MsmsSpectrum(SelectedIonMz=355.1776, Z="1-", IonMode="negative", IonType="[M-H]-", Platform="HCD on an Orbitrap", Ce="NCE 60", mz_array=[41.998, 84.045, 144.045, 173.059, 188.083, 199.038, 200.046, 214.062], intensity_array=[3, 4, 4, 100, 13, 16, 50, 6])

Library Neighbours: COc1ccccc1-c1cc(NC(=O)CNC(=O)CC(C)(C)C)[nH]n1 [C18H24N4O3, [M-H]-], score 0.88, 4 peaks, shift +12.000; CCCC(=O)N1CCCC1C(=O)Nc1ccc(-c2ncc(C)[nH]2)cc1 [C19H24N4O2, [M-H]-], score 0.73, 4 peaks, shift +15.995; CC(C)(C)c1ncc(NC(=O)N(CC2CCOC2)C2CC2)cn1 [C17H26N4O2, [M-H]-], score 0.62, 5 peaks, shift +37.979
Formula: C19H24N4O3
Precursor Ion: C19H23N4O3-
Smiles: COc1ccccc1-c1cc(NC(=O)C(C(C)C)N2CCCC2=O)n[nH]1
